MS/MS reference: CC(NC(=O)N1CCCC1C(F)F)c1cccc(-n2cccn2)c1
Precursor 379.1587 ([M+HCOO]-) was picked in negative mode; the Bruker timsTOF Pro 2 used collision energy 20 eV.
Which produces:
313.147(1000) C17H18FN4O-
212.082(385) C12H10N3O-
212.078(122)
100.058(64) C5H7FN-
344.109(52)
Collision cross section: 189.0
